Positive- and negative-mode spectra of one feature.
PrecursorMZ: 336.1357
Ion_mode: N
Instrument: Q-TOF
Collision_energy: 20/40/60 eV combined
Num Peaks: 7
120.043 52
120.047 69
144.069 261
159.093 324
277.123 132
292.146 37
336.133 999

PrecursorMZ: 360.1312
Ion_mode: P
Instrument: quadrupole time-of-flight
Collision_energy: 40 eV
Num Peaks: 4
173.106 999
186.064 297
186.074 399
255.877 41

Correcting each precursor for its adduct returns 337.1430 from 336.1357 as [M-H]-; 337.1420 from 360.1312 as [M+Na]+.
- Formula: C19H19N3O3
- Peak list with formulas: from the [M-H]- precursor, 292.146 C18H18N3O-, 159.093 C10H11N2-, 144.069 C9H8N2-, 120.047 C7H6NO-
- Putative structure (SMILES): N(CCc1nc2cc(C)ccc2n1C)C(=O)c1ccc(C(=O)O)cc1
- Name: 4-{[2-(1,5-dimethyl-1H-1,3-benzodiazol-2-yl)ethyl]carbamoyl}benzoic acid
